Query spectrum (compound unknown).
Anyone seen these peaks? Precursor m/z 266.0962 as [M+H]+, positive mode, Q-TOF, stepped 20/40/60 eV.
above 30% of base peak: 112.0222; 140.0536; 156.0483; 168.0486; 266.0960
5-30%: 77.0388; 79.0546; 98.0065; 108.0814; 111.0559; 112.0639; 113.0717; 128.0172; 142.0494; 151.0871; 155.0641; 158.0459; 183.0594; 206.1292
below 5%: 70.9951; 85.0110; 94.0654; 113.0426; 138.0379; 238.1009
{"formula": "C12H15N3O2S", "smiles": "CCc1noc(Cn2c3c(sc2=O)CCCC3)n1", "name": "3-[(3-ethyl-1,2,4-oxadiazol-5-yl)methyl]-2,3,4,5,6,7-hexahydro-1,3-benzothiazol-2-one"}
